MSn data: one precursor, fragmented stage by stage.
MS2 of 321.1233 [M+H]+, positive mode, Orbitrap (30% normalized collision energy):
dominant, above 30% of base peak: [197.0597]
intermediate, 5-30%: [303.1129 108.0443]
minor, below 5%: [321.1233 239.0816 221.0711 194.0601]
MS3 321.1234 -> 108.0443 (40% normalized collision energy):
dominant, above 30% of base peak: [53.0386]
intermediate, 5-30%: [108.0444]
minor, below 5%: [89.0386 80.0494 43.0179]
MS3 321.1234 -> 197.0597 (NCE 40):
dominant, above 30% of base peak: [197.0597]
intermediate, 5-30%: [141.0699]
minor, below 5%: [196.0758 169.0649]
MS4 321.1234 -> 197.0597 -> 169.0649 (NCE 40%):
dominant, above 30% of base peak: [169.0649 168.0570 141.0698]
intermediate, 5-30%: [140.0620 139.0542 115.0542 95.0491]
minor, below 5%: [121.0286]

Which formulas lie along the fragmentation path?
C19H17N2O3+ -(C13H11NO2)-> C6H6NO+
C19H17N2O3+ -(C6H8N2O)-> C13H9O2+ -(CO)-> C12H9O+
Based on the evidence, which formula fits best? C19H16N2O3
Assigned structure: Cc1ccc(C=NNC(=O)c2ccccc2Oc2ccccc2)o1
